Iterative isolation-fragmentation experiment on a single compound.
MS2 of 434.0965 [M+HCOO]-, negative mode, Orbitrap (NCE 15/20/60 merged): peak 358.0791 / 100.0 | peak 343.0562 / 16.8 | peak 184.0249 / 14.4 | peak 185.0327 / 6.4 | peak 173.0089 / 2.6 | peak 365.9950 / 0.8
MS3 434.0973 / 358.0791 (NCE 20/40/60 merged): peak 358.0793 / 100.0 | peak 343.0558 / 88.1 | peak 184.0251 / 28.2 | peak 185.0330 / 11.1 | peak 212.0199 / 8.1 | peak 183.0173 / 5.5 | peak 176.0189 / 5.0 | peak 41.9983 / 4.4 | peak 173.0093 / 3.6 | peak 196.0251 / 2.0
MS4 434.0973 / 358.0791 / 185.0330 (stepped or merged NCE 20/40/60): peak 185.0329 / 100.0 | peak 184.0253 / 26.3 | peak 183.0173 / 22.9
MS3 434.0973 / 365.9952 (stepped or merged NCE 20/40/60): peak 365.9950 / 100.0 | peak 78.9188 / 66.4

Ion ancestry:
C20H15F3N3O5-, minus C2H4O3 gives C18H11F3N3O2-, minus C10H7NO2 gives C8H4F3N2-
1. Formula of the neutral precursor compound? C19H14F3N3O3
2. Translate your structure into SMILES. CN1C(=O)N(c2ccc(C#N)c(C(F)(F)F)c2)C(=O)C1(CO)c1ccccc1
